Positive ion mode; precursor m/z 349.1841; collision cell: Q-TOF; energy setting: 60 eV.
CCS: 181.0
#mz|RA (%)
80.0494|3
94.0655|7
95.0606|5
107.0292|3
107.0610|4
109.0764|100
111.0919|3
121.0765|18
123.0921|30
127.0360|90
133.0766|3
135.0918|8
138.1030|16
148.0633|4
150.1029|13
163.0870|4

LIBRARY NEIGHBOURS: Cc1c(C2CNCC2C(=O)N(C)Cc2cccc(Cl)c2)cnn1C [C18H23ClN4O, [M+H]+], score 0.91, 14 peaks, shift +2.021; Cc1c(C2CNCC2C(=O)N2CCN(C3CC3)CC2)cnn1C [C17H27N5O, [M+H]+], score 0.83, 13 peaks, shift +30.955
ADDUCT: [M+H]+
FORMULA: C18H22F2N4O
SMILES: Cc1c(C2CNCC2C(=O)N(C)Cc2ccc(F)cc2F)cnn1C
